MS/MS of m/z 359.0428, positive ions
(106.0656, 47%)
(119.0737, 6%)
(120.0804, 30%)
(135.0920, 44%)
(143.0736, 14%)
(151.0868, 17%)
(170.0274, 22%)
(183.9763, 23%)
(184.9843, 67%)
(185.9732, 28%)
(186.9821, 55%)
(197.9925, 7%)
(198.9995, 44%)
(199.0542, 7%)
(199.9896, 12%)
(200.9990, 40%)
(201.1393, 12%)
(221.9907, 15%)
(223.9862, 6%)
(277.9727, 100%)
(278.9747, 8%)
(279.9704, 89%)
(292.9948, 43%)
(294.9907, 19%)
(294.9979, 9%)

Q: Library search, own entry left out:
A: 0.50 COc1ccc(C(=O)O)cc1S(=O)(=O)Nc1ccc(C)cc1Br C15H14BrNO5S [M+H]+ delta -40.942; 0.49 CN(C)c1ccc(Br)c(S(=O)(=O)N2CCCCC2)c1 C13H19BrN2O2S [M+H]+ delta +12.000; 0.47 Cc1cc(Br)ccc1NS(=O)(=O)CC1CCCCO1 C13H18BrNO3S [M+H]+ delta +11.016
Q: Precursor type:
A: [M+H]+
Q: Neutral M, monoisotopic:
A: 358.0351
Q: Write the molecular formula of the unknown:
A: C14H19BrN2O2S
Q: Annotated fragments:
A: 292.9948 C9H14BrN2O2S+, 277.9727 C8H11BrN2O2S+, 198.9995 C8H10BrN+, 184.9843 C7H8BrN+, 120.0804 C8H10N+
Q: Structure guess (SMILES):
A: C#CC(C)(C)N(C)S(=O)(=O)c1cc(N(C)C)ccc1Br
Q: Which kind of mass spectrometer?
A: Bruker timsTOF Pro 2
Q: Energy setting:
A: 40 eV
Q: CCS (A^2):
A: 175.3
